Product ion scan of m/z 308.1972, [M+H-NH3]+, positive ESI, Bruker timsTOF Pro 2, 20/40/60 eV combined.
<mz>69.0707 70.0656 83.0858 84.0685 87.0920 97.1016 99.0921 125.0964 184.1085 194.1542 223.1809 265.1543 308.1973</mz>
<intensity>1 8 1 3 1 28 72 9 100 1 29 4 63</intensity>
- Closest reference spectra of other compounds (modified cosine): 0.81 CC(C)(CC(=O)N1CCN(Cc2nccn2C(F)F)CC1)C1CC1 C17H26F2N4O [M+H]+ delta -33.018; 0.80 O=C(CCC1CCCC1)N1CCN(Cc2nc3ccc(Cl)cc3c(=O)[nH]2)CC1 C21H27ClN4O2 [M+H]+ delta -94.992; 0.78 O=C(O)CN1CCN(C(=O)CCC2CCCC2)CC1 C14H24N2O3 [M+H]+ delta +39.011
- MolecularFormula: C16H28N4O3
- Give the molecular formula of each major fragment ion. 223.1809 C13H23N2O+, 184.1085 C8H14N3O2+, 99.0921 C5H11N2+
- Can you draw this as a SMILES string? NC(=O)NC(=O)CCN1CCN(C(=O)CC2CCCCC2)CC1
- Identify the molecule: {3-[4-(2-cyclohexylacetyl)piperazin-1-yl]propanoyl}urea
